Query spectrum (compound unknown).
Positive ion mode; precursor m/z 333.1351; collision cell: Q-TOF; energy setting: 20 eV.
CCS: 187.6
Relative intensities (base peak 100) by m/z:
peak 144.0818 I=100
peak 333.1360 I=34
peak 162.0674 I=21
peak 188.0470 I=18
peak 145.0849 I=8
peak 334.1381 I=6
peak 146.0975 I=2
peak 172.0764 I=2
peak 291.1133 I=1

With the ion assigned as [M+H]+, the free molecule has mass 333.1351 - 1.0073 = 332.1278.
Entry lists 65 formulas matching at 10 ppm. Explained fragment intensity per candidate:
C19H16N4O2 +1.5 ppm, 96%
C16H17FN4O3 -1.9 ppm, 96%
C17H21N2O3P -3.5 ppm, 96%
Candidate C19H16N4O2 preferred (+1.5 ppm, RDBE 14); candidates such as C16H17FN4O3 achieve the same coverage only with more heteroatom kinds.
Assign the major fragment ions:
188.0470 C9H6N3O2+, loss of C10H11N
162.0674 C8H8N3O+, loss of C11H9NO
144.0818 C10H10N+, loss of C9H7N3O2
Spectrum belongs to 2-(6-methyl-1H-indol-3-yl)-N-[4-(1,3,4-oxadiazol-2-yl)phenyl]acetamide (C19H16N4O2); structure given as O=C(Cc1c[nH]c2cc(C)ccc12)Nc1ccc(-c2nnco2)cc1.
